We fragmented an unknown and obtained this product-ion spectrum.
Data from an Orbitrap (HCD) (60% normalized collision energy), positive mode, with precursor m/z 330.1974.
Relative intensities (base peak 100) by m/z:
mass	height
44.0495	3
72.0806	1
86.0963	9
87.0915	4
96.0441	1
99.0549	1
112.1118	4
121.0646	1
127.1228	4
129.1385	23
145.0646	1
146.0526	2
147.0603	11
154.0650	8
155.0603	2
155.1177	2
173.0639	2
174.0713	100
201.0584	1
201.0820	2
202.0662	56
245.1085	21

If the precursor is [M+H]+, then M = 330.1974 - 1.0073 = 329.1901 Da.
Against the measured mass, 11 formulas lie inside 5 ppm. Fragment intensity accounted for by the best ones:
C9H22F3N9O +0.6 ppm, 47%
C19H24FN3O -0.7 ppm, 99%
C11H26ClF2N7 -1.5 ppm, 49%
C10H27N5O7 -2.8 ppm, 24%
m/z 155.1177 fits C19H24FN3O (as C8H15N2O+) and rules out C11H26ClF2N7.
Chosen: C19H24FN3O. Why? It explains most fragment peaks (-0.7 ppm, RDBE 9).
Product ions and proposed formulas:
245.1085 C14H14FN2O+, loss of C5H11N
202.0662 C12H9FNO+, loss of C7H16N2
174.0713 C11H9FN+, loss of C8H16N2O
154.0650 C11H8N+, loss of C8H17FN2O
129.1385 C7H17N2+, loss of C12H8FNO
127.1228 C7H15N2+, loss of C12H10FNO
112.1118 C7H14N+, loss of C12H11FN2O
87.0915 C4H11N2+, loss of C15H14FNO
86.0963 C5H12N+, loss of C14H13FN2O
Matched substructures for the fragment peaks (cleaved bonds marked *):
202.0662 *C(=O)Cc1cccn1-c1ccc(F)cc1
174.0713 *Cc1cccn1-c1ccc(F)cc1
154.0650 *Cc1cccn1-c1ccc(*)cc1
129.1385 *N1CCN(CCC)CC1
Compound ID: 2-[1-(4-FLUOROPHENYL)-1H-PYRROL-2-YL]-1-(4-PROPYLPIPERAZIN-1-YL)ETHAN-1-ONE; molecular formula C19H24FN3O; SMILES CCCN1CCN(C(=O)Cc2cccn2-c2ccc(F)cc2)CC1
